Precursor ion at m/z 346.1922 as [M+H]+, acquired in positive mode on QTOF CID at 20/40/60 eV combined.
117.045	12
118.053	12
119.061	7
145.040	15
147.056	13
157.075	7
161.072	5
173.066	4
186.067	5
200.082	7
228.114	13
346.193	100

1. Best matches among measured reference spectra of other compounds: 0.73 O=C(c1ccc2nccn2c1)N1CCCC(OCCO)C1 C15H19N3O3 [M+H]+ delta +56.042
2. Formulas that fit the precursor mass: C9H22F3N9O2 (+0.2 ppm), C22H23N3O (+2.3 ppm), C18H29ClFNO2 (-6.3 ppm); 37 CHNOPSFCl formulas within 10 ppm
3. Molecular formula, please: C22H23N3O
4. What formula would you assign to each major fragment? 228.114 C13H14N3O+, 200.082 C11H10N3O+, 186.067 C10H8N3O+, 147.056 C8H7N2O+, 145.040 C8H5N2O+, 119.061 C7H7N2+, 118.053 C7H6N2+, 117.045 C7H5N2+
5. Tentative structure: Cc1ccccc1C1CC(N(C(=O)c2cnc3cc[nH]c3c2)C2CC2)C1
